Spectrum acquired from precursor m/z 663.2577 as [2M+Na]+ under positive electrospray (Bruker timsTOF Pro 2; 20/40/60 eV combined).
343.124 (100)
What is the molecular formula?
C17H18F2N2O2
